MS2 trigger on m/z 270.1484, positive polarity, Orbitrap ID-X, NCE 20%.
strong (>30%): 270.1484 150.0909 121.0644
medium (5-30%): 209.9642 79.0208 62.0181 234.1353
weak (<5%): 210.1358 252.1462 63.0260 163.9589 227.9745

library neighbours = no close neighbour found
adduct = [M+H-H2O]+
formula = C17H21NO3
fragments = 150.0909 C9H12NO+; 121.0644 C8H9O+
smiles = CC(NCCc1ccc(O)cc1)C(O)c1ccc(O)cc1
name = ritodrine
